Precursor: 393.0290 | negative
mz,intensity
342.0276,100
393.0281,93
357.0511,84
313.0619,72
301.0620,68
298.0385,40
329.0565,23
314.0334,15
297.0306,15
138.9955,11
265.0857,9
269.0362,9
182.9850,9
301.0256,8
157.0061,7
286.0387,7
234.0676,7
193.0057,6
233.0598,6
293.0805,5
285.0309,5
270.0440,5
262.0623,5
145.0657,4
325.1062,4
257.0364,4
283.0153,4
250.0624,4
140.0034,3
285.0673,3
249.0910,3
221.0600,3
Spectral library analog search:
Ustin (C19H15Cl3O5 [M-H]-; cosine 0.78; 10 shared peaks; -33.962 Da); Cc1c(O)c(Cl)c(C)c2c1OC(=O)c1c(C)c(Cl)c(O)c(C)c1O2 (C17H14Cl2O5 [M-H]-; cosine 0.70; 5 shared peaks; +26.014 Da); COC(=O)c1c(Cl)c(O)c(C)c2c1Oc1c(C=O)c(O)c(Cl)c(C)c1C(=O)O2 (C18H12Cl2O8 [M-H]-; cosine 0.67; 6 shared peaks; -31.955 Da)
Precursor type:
[M-H]-
Calc. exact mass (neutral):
394.0375
What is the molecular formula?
C19H16Cl2O5
Assign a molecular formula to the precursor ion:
C19H15Cl2O5-
Based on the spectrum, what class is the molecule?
Phenylpropanoids and polyketides > Depsides and depsidones
Please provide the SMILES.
CC=C(C)c1c(Cl)c(O)c(C)c2c1Oc1cc(O)c(Cl)c(C)c1C(=O)O2
Proposed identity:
Ustin II
Instrument:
Orbitrap ID-X, MSn scans merged into one pseudo-MS2
Collision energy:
stepped or merged NCE 20/30/40/60
